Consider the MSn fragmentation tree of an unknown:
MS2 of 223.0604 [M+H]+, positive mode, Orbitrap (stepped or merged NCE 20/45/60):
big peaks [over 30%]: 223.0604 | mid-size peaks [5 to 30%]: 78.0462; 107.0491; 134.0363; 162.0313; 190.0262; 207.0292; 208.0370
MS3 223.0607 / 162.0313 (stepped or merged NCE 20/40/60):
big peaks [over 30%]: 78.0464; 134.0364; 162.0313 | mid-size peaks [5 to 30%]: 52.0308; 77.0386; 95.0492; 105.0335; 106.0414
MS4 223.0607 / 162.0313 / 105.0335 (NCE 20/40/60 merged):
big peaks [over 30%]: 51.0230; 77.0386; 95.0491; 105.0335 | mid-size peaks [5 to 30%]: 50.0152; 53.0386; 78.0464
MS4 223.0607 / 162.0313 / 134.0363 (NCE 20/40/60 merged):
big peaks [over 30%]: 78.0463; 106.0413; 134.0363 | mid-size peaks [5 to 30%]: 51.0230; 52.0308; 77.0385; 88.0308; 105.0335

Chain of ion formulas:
C11H11O5+, minus C2H5O2 gives C9H6O3+, minus CO gives C8H6O2+
Formula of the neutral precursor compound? C11H10O5. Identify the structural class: Phenylpropanoids and polyketides > Coumarins and derivatives > Hydroxycoumarins. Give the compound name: Fraxidin. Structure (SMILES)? COc1cc2ccc(=O)oc2c(O)c1OC.
